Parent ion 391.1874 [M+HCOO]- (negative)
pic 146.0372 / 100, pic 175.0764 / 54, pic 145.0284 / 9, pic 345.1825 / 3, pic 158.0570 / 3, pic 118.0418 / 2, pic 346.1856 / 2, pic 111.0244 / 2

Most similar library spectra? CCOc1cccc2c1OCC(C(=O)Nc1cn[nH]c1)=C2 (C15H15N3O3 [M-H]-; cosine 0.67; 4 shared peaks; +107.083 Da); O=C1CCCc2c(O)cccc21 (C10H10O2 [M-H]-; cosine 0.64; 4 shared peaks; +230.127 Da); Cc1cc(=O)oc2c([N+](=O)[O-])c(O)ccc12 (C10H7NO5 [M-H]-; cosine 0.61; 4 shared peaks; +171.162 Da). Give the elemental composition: C19H26N2O4. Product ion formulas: 175.0764 C11H11O2-; 146.0372 C9H6O2-; 145.0284 C9H5O2-. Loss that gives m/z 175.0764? C9H16N2O4. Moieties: amide, tertiary amine, benzene ring, morpholine. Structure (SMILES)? CCOc1ccc2c(c1)C=C(C(=O)NCC(C)N1CCOCC1)CO2. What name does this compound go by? 6-ethoxy-N-[2-(morpholin-4-yl)propyl]-2H-chromene-3-carboxamide. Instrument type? Bruker timsTOF Pro 2. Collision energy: 40 eV. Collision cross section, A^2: 199.6.
